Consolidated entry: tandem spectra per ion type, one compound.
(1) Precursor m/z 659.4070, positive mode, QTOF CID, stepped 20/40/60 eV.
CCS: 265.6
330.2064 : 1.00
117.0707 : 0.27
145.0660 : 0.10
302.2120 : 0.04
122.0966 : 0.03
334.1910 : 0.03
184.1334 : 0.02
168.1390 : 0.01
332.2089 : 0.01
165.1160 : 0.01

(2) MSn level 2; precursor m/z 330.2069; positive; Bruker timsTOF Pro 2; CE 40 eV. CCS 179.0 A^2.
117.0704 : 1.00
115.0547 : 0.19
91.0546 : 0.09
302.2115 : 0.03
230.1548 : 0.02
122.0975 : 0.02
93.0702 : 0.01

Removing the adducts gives 329.1999 from 659.4070 as [2M+H]+, 329.1996 from 330.2069 as [M+H]+.
{"formula": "C20H27NO3", "fragments": "from the [2M+H]+ precursor, 330.2064 C20H28NO3+, 302.2120 C19H28NO2+, 145.0660 C10H9O+, 122.0966 C8H12N+, 117.0707 C9H9+", "smiles": "CCOC1CC(O)C12CCN(C(=O)C1(c3ccccc3)CC1)CC2"}
